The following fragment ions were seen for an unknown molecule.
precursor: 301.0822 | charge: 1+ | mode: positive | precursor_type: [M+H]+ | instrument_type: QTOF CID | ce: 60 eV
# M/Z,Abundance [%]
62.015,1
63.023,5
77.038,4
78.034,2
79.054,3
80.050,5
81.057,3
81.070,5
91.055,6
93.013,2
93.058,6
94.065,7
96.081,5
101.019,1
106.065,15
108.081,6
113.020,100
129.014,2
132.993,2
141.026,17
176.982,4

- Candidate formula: C13H14F2N2O2S
- Which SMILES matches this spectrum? N#CCCN(CC1CC1)S(=O)(=O)c1cccc(F)c1F
- Compound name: N-(2-cyanoethyl)-N-(cyclopropylmethyl)-2,3-difluorobenzene-1-sulfonamide
